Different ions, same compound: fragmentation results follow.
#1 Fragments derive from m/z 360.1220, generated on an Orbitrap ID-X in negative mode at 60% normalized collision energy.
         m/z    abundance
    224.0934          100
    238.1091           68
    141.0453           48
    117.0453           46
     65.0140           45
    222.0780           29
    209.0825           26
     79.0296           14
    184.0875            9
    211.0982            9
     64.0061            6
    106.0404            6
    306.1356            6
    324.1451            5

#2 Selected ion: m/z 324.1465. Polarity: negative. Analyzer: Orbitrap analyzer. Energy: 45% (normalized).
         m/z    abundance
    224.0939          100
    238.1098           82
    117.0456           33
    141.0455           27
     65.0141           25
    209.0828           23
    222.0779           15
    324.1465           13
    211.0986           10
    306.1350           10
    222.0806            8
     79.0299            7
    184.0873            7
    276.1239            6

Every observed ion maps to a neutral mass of 325.1526 from 360.1220 as [M+Cl]-; 325.1538 from 324.1465 as [M-H]-.
formula: C17H19N5O2
fragments: from the [M-H]- precursor, 238.1098 C13H12N5-; 224.0939 C12H10N5-; 222.0779 C12H8N5-; 211.0986 C12H11N4-; 209.0828 C12H9N4-
smiles: Cc1nc(NCC2(O)CCOC2)c2cnn(-c3ccccc3)c2n1
